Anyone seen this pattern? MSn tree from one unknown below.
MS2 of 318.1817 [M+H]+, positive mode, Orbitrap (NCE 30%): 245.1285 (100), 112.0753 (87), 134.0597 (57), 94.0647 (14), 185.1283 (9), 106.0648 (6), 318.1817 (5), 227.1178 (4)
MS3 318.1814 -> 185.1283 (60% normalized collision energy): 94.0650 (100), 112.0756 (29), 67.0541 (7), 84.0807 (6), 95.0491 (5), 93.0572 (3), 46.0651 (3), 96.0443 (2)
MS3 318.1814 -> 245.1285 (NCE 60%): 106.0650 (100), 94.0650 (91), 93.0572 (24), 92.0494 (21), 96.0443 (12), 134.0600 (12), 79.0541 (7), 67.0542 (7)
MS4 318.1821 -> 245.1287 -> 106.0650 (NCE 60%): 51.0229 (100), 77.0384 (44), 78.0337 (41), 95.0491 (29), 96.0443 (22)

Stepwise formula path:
C17H24N3O3+ -(C8H7NO)-> C9H17N2O2+
C17H24N3O3+ -(C3H7NO)-> C14H17N2O2+ -(C7H9NO2)-> C7H8N+
FORMULA	C17H23N3O3
SMILES	CN(C)C(=O)C1CC2OCCC2N1C(=O)CCc1cccnc1
